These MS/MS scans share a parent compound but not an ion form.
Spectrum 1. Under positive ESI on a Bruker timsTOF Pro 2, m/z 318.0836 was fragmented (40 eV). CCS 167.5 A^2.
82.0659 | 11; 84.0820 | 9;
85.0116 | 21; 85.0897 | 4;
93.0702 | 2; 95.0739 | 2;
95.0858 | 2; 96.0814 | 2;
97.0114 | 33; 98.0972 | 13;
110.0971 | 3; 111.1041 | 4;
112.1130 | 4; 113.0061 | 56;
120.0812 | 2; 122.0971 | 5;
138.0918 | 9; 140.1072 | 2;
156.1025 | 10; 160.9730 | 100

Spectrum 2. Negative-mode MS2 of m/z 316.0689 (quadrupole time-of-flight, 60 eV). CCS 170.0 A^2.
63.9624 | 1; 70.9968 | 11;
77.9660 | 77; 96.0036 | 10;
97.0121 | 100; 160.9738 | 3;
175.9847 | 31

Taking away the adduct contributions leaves 317.0763 from 318.0836 as [M+H]+; 317.0762 from 316.0689 as [M-H]-.
formula	C13H19NO4S2
fragments	from the [M+H]+ precursor, 160.9730 C5H5O2S2+, 98.0972 C6H12N+, 97.0114 C5H5S+, 85.0116 C4H5S+, 82.0659 C5H8N+
smiles	Cc1ccsc1S(=O)(=O)N1CCC(CCC(=O)O)CC1
